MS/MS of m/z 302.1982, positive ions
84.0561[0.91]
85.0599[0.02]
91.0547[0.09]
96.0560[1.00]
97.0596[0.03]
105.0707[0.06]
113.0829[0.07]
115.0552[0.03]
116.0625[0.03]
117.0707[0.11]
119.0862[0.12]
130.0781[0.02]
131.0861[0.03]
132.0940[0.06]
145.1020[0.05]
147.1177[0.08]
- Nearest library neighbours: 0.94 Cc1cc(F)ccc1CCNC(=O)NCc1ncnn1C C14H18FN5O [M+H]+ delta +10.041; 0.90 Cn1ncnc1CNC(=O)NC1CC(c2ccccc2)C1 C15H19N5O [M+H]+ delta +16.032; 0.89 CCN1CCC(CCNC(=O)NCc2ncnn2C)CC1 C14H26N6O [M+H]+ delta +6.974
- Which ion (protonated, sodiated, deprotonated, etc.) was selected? [M+H]+
- Formulas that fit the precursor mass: C13H24FN5O2 (-1.6 ppm), C16H23N5O (+2.2 ppm), C10H25F2N5O3 (-5.4 ppm), C11H23F4N5 (+6.5 ppm), C13H27N5OS (-9.0 ppm); 10 CHNOPSFCl formulas within 10 ppm
- Provide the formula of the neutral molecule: C16H23N5O
- SMILES: Cc1cc(C)c(CCNC(=O)NCc2ncnn2C)c(C)c1
- Instrument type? Bruker timsTOF Pro 2
- Which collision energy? 60 eV
- Collision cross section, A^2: 165.9
